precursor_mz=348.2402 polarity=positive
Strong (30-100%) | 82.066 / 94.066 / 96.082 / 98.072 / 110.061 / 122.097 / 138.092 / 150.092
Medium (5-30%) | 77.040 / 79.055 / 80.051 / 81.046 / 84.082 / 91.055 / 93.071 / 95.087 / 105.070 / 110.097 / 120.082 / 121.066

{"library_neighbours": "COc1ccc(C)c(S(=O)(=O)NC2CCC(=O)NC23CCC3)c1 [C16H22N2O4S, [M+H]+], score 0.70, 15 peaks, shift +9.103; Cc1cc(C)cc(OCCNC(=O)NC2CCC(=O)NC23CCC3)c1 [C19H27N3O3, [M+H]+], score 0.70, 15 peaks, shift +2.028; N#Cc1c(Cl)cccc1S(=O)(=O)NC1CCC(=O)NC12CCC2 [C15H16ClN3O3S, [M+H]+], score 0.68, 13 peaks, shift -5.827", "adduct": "[M+H]+", "formula": "C18H29N5O2", "name": "N-(1-tert-butyl-3-methyl-1H-pyrazol-5-yl)-2-({6-oxo-5-azaspiro[3.5]nonan-9-yl}amino)acetamide", "smiles": "Cc1cc(NC(=O)CNC2CCC(=O)NC23CCC3)n(C(C)(C)C)n1", "instrument": "Bruker timsTOF Pro 2", "collision_energy": "60 eV", "ccs": "184.8"}
